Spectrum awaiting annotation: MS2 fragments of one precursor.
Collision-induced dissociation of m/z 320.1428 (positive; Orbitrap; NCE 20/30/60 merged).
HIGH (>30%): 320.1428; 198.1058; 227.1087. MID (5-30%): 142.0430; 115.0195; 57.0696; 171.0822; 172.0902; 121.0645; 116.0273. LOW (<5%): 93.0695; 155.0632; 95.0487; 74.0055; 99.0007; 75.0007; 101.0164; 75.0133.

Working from [M+H]+: M = 320.1428 - 1.0073 = 319.1355 Da.
22 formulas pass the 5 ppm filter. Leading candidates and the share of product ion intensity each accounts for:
C16H21N3O2S +0.2 ppm, 100%
C9H21N9S2 -1.9 ppm, 82%
C11H22ClN7S +2.9 ppm, 98%
C13H22FN3O3S -3.3 ppm, 100%
C13H19F2N3O4 +3.6 ppm, 82%
Coverage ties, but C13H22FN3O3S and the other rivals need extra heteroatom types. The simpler C16H21N3O2S is right (+0.2 ppm; RDBE 8).
Candidate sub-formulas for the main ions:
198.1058 C9H16N3S+, loss of C7H6O2
172.0902 C7H14N3S+, loss of C9H8O2
171.0822 C7H13N3S+, loss of C9H9O2
142.0430 C5H8N3S+, loss of C11H14O2
121.0645 C8H9O+, loss of C8H13N3OS
115.0195 C3H5N3S+, loss of C13H17O2
57.0696 C4H9+, loss of C12H13N3O2S; butyl cation
Possible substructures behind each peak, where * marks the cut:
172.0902 *Nc1nnc(CC(C)(C)C)s1
171.0822 *Nc1nnc(CC(C)(C)C)s1
121.0645 *C(C)Oc1ccccc1
115.0195 *Cc1nnc(N*)s1
Match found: C16H21N3O2S / c1ccc(OC(C)C(=O)Nc2nnc(CC(C)(C)C)s2)cc1
